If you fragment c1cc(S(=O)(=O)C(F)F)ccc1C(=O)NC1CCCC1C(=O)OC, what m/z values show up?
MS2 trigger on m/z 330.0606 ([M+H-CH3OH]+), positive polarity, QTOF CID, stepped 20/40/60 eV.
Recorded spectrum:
65.0386	2 <C5H5+>
67.0543	8 <C5H7+>
95.0493	100 <C6H7O+>
104.0258	5 <C7H4O+>
218.9930	4 <C8H5F2O3S+>
232.0433	2
330.0613	12 <C14H14F2NO4S+>
Ion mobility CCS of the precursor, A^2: 174.9
